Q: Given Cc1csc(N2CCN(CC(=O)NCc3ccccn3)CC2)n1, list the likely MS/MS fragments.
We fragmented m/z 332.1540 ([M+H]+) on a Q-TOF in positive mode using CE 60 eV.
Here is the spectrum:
# > 30 %
114.038 115.033 [C4H7N2S+] 141.049 [C6H9N2S+] 167.065 [C8H11N2S+]
# 5–30 %
73.011 80.050 [C5H6N+] 82.065 [C5H8N+] 88.022 92.050 [C6H6N+] 100.022 [C4H6NS+] 107.061 [C6H7N2+] 125.017 [C5H5N2S+] 127.034 [C5H7N2S+] 139.033 [C6H7N2S+] 153.049 [C7H9N2S+]
# ≤ 5 %
97.077 [C5H9N2+]
Ion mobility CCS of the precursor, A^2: 176.8
